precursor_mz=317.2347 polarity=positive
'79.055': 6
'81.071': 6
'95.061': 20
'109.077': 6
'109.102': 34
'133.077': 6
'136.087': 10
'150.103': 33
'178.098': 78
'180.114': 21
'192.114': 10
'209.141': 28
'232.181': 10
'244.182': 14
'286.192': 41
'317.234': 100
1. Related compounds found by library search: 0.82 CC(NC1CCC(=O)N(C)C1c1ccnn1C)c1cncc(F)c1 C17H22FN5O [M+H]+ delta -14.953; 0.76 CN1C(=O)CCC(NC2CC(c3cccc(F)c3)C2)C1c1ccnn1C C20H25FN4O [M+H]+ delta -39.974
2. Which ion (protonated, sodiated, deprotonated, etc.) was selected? [M+H]+
3. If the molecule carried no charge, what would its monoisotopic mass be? 316.2263
4. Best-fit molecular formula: C18H28N4O
5. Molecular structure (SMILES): CN1C(=O)CCC(NC2CCC3(CC2)CC3)C1c1ccnn1C
6. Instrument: Bruker timsTOF Pro 2
7. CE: 20/40/60 eV combined
8. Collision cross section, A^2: 178.6
